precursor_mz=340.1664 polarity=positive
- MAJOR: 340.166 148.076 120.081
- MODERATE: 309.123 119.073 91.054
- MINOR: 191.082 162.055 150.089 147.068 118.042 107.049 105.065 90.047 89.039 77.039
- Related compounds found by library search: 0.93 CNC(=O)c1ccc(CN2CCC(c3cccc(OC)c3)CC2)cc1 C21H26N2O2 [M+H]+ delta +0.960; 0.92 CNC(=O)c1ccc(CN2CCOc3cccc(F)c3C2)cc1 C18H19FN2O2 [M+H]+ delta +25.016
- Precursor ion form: [M+H]+
- What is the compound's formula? C19H21N3O3
- Give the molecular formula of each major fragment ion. 309.123 C18H17N2O3+, 148.076 C9H10NO+, 120.081 C8H10N+, 119.073 C8H9N+, 91.054 C7H7+
- Losses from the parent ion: CH5N (methylamine) to 309.123
- Are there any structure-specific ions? 91.054 = benzyl/tropylium; 77.039 = phenyl
- SMILES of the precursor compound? o1c(=O)n(CCN(C)Cc2ccc(C(=O)NC)cc2)c2ccccc12
- Which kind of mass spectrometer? Bruker timsTOF Pro 2
- Which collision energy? 20/40/60 eV combined
- CCS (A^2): 177.2
